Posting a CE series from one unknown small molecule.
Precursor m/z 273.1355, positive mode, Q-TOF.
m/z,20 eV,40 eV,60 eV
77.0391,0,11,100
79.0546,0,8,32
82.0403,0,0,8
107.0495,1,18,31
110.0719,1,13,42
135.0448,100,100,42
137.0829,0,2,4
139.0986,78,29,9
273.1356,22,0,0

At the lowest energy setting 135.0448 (C8H7O2+) is the base peak; at the highest, 77.0391 (C6H5+) is.
Name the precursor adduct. [M+H]+
Dominant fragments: 139.0986 C6H11N4+, 135.0448 C8H7O2+, 110.0719 C5H8N3+, 107.0495 C7H7O+, 79.0546 C6H7+, 77.0391 C6H5+
Which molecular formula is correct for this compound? C14H16N4O2
SMILES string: c1(C(=O)N2CCC(c3nnc[nH]3)C2)ccc(O)c(C)c1
